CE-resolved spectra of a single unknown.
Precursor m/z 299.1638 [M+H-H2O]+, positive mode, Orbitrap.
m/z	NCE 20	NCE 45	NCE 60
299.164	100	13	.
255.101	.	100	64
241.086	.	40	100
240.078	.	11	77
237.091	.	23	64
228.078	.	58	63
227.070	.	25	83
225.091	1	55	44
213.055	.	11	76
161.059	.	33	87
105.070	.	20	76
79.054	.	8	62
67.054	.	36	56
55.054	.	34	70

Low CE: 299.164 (C19H23O3+) most intense. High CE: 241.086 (C15H13O3+) most intense.
Q: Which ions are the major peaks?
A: 255.101 C16H15O3+; 241.086 C15H13O3+; 240.078 C15H12O3+; 237.091 C16H13O2+; 228.078 C14H12O3+; 227.070 C14H11O3+; 225.091 C15H13O2+; 213.055 C13H9O3+
Q: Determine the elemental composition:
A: C19H24O4
Q: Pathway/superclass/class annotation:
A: Polyketides / Aromatic polyketides
Q: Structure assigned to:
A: 6-[(3E,5E,7S)-5,7-dimethyl-2-oxonona-3,5-dienyl]-2,4-dihydroxy-3-methylbenzaldehyde
Q: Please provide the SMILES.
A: CCC(C)C=C(C)C=CC(=O)Cc1cc(O)c(C)c(O)c1C=O
